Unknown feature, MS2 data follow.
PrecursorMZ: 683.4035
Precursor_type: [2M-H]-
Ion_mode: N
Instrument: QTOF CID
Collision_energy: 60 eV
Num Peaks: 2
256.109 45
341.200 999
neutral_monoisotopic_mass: 342.2056. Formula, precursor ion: C38H51N8O4-. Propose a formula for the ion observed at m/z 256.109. C14H14N3O2-. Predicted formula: C19H26N4O2. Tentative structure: O=c1[nH]c(NCC2(N3CCCCC3)CCOCC2)nc2ccccc12.
